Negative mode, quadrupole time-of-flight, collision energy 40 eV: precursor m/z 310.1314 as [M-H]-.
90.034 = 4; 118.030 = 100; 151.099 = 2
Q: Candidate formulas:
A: C16H17N5O2 (+1.5 ppm), C12H22FNO7 (+2.1 ppm), C14H22N3O3P (-3.9 ppm); 27 CHNOPSFCl formulas within 10 ppm
Q: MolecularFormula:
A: C16H17N5O2
Q: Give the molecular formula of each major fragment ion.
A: 118.030 C7H4NO-, 90.034 C6H4N-
Q: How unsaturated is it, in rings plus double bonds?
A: 11
Q: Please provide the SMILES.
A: N#Cc1ccccc1OCC(=O)N1CCCCC1c1nc[nH]n1
